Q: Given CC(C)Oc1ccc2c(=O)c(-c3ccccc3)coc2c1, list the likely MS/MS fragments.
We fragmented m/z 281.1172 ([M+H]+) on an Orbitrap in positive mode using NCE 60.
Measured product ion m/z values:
High (> 30 %) | 165.0701 183.0808 239.0707
Mid (5–30 %) | 55.0179 103.0543 115.0543 133.0286 137.0235 141.0700 153.0700 155.0857 181.0651 182.0729
Low (≤ 5 %) | 65.0387 95.0492 111.0441 154.0777 168.0571 211.0759
